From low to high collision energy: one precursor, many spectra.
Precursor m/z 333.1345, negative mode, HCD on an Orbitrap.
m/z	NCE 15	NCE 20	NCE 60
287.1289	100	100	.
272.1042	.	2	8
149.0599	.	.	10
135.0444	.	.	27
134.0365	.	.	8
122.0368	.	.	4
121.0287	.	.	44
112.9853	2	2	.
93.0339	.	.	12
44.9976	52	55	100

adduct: [M+HCOO]-
formula: C17H20O4
name: (R)-3-(3-(3,4-DIMETHOXYPHENYL)-1-HYDROXYPROPYL)PHENOL
smiles: COc1ccc(CCC(O)c2cccc(O)c2)cc1OC
